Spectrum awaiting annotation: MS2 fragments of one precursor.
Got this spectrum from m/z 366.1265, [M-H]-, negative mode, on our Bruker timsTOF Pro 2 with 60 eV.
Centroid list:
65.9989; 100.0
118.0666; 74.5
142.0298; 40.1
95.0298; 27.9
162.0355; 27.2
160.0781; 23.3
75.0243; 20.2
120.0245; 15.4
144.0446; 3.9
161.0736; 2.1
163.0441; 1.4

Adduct [M-H]- -> M = 366.1265 + 1.0073 = 367.1338 Da
Of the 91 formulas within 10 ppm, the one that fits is C20H18FN3O3 (+1.5 ppm, RDBE 13).
Major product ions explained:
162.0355 C9H5FNO-, loss of C11H12N2O2
144.0446 C9H6NO-, loss of C11H11FN2O2
142.0298 C9H4NO-, loss of C11H13FN2O2
118.0666 C8H8N-, loss of C12H9FN2O3
95.0298 C6H4F-, loss of C14H13N3O3
75.0243 C6H3-, loss of C14H14FN3O3
65.9989 C3NO-, loss of C17H17FN2O2
Proposed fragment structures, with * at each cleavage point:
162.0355 *c1cc(-c2ccccc2F)on1
144.0446 *c1cc(-c2ccccc2*)on1
142.0298 *c1cc(-c2ccccc2*)on1
95.0298 *c1ccccc1F
Thus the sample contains N-[1-(3-acetamidophenyl)ethyl]-5-(2-fluorophenyl)-1,2-oxazole-3-carboxamide (C20H18FN3O3), drawn as CC(=O)Nc1cccc(C(C)NC(=O)c2cc(-c3ccccc3F)on2)c1.
